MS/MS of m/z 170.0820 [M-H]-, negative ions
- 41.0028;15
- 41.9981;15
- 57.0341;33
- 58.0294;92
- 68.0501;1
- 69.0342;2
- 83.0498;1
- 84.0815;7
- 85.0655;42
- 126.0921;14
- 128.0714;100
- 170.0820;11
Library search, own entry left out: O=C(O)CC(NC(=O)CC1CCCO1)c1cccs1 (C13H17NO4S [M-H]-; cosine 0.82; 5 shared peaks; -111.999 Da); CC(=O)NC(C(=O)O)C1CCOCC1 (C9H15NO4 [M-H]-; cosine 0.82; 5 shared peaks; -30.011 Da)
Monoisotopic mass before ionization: 171.0895
Which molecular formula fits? C8H13NO3
Q: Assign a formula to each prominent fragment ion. 128.0714 C6H10NO2-; 126.0921 C7H12NO-; 85.0655 C5H9O-; 84.0815 C5H10N-; 58.0294 C2H4NO-; 57.0341 C3H5O-; 41.9981 CNO-; 41.0028 C2HO-
Rings/DBs: 3
Which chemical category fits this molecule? Organic acids and derivatives / Carboxylic acids and derivatives
What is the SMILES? CC(=O)NC(C)(C(=O)O)C1CC1
Instrument: Orbitrap ID-X
Which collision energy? NCE 30%
